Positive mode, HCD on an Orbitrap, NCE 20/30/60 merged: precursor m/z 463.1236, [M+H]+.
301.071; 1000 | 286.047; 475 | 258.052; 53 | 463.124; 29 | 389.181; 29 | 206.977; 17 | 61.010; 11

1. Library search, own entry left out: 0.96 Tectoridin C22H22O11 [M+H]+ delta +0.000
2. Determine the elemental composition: C22H22O11
3. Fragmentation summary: 301.071 C16H13O6+; 286.047 C15H10O6+; 258.052 C14H10O5+
4. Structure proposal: OC1C(Oc2cc(O)c3c(=O)cc(-c4ccc(OC)c(O)c4)oc3c2)OC(CO)C(O)C1O
5. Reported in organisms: Ferulopsis hystrix, Galium verum, Galium mollugo and 1 more
